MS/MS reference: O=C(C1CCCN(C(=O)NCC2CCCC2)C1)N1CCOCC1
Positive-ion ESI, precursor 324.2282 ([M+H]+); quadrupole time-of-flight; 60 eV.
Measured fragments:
m/z 84.0808 -> 100 (C5H10N+); 114.0554 -> 65 (C5H8NO2+); 70.0287 -> 58 (C3H4NO+); 88.0757 -> 32 (C4H10NO+); 100.0762 -> 24 (C5H10NO+); 112.0759 -> 13 (C6H10NO+); 170.1175 -> 9 (C9H16NO2+); 110.0605 -> 7 (C6H8NO+); 67.0546 -> 5 (C5H7+); 82.0651 -> 4 (C5H8N+); 83.0854 -> 4 (C6H11+); 92.0491 -> 3 (C6H6N+); 70.0653 -> 3 (C4H8N+).
